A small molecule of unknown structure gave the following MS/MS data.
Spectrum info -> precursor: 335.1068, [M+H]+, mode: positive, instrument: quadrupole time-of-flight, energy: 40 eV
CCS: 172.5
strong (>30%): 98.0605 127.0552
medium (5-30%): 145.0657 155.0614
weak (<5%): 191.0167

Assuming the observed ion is [M+H]+, M is 335.1068 - 1.0073 = 334.0995 Da.
Accurate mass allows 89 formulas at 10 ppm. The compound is C16H18N2O4S (+2.4 ppm, 9 rings plus double bonds).
My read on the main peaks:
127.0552 C10H7+, loss of C6H12N2O4S
98.0605 C5H8NO+, loss of C11H11NO3S
Rough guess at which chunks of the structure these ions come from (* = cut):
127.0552 *c1ccc2ccccc2c1
98.0605 *C1C(C)OCCN1*
All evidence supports C16H18N2O4S with the connectivity CC1OCCN(S(=O)(=O)c2ccc3ccccc3c2)C1C(N)=O.
Isomers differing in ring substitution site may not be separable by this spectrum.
